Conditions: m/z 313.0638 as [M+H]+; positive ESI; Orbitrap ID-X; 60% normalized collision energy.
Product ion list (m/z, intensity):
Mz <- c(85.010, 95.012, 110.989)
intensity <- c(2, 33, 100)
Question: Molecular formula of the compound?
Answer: C16H12N2O3S
Question: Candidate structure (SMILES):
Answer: C(=O)(Nc1ccc(NC(=O)c2ccco2)cc1)c1cccs1
Question: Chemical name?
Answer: N-{4-[(2-thienylcarbonyl)amino]phenyl}-2-furamide
